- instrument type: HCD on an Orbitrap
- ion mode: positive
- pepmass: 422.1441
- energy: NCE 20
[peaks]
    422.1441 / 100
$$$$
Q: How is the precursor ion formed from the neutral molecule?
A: [M+H]+
Q: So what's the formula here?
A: C22H20FN5OS
